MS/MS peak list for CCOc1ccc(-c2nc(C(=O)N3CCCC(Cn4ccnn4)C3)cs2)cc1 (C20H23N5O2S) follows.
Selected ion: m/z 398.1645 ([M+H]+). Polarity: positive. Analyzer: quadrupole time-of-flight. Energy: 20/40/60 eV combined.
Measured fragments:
+++, 30-100%: [132.0453,232.0438 [C12H10NO2S+],398.1649 [C20H24N5O2S+]]
++, 5-30%: [119.0375,153.0379,160.0767,176.0175 [C9H6NOS+],204.0457,250.0544 [C15H10N2S+],329.1326 [C18H21N2O2S+],370.1592]
+, 0-5%: [125.0067,273.0703 [C14H13N2O2S+],340.1489]
CCS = 194.9
